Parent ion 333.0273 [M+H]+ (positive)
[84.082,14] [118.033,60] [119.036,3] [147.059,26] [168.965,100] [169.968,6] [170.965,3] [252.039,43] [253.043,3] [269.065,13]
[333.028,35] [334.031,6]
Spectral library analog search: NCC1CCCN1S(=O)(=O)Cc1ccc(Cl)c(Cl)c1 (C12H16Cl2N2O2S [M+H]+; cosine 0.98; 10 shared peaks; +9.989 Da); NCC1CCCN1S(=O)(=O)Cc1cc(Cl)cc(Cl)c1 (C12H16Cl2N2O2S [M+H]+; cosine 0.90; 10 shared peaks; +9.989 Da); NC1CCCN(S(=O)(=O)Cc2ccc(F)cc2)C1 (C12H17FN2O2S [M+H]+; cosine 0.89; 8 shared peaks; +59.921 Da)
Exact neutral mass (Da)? 332.0194
MolecularFormula: C12H17BrN2O2S
Formula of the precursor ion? C12H18BrN2O2S+
MS2 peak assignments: 168.965 C7H6Br+; 147.059 C5H11N2OS+; 118.033 C4H8NOS+; 84.082 C5H10N+
Structure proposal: NCC1CCCN1S(=O)(=O)Cc1ccc(Br)cc1
Which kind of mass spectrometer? Bruker timsTOF Pro 2
Energy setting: 20 eV
CCS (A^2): 164.7
